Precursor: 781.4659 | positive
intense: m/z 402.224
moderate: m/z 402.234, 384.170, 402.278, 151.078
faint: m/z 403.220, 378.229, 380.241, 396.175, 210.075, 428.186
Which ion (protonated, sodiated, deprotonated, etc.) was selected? [2M+Na]+
From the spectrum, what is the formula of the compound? C22H29N5O
Structural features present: methoxy, tertiary amine, nitrile, benzene ring, piperidine
Proposed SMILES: c1cc(OC)c(C#N)cc1CN1CCCC(c2n[nH]c(C3CCCCC3)n2)C1
Instrument: Bruker timsTOF Pro 2
Energy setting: stepped 20/40/60 eV
